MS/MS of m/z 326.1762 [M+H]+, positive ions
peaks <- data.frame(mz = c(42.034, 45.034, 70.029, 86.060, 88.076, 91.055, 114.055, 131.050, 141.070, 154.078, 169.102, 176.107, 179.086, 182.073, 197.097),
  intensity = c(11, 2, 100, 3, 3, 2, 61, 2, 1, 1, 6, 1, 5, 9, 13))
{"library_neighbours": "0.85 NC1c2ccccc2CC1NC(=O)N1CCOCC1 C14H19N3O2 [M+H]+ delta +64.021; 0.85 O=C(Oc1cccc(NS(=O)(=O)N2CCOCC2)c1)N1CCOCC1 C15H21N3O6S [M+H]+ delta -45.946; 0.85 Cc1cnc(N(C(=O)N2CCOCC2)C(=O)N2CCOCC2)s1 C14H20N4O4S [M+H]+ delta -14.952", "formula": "C20H23NO3", "fragments": "197.097 C14H13O+, 182.073 C13H10O+, 114.055 C5H8NO2+, 70.029 C3H4NO+, 42.034 C2H4N+", "groups": "amide; phenol; benzene ring; morpholine", "smiles": "Cc1ccc(C(CC(=O)N2CCOCC2)c2ccccc2)c(O)c1", "instrument": "Orbitrap ID-X", "collision_energy": "60% (normalized)"}
